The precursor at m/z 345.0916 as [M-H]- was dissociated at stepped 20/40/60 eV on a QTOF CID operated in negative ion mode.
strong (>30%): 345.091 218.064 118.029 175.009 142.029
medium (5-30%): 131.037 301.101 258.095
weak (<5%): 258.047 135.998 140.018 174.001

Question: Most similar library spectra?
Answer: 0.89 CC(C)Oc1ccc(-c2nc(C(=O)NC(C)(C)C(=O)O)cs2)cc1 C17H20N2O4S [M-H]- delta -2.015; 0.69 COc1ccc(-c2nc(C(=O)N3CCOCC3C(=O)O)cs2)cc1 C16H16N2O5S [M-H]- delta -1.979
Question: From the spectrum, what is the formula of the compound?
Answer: C17H18N2O4S
Question: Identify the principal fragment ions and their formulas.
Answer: 301.101 C16H17N2O2S-, 258.047 C13H10N2O2S-, 218.064 C12H12NOS-, 175.009 C9H5NOS-
Question: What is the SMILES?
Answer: CC(C)Oc1ccc(-c2nc(C(=O)NC3(C(=O)O)CC3)cs2)cc1
